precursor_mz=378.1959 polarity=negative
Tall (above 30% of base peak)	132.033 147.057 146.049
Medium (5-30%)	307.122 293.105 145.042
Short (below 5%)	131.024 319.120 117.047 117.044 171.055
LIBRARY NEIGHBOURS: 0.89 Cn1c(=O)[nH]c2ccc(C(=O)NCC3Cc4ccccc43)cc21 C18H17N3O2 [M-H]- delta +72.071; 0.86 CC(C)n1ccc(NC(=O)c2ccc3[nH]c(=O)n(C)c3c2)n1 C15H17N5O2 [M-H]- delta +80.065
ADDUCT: [M-H]-
FORMULA: C21H25N5O2
SMILES: C1CN(c2cc(C)cc(NC(=O)c3ccc4c(c3)[nH]c(=O)n4C)c2)CCN1C
INSTRUMENT: Bruker timsTOF Pro 2
COLLISION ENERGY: 60 eV
CCS: 211.6
